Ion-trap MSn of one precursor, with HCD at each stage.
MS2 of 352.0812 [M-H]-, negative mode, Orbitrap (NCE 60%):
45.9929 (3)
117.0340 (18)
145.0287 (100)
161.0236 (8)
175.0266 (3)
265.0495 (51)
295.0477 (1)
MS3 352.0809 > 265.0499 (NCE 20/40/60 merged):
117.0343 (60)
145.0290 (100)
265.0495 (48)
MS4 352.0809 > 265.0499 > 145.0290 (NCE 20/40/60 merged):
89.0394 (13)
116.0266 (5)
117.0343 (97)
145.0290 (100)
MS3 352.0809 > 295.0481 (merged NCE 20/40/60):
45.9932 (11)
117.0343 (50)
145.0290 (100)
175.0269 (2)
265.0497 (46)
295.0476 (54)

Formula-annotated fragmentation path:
C19H14NO6- -(C3H5NO2)-> C16H9O4- -(C7H4O2)-> C9H5O2-
C19H14NO6- -(C3H5O)-> C16H9NO5-
{"formula": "C19H15NO6", "smiles": "CC(=O)CC(c1ccc([N+](=O)[O-])cc1)c1c(O)c2ccccc2oc1=O", "name": "Acenocoumarol"}
